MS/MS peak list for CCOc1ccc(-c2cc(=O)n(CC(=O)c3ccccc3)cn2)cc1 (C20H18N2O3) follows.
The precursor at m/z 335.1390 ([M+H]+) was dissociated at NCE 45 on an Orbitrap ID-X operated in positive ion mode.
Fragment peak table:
strong (>30%): 190.0862
medium (5-30%): 119.0491 [C8H7O+] 162.0549 91.0541 [C7H7+] 335.1390 [C20H19N2O3+] 147.0804 149.0596 202.0863 105.0334 [C7H5O+]
weak (<5%): 217.0974 [C12H13N2O2+] 139.0502 [C6H7N2O2+] 134.0600 146.0600 189.0659 [C10H9N2O2+] 118.0651 148.0759
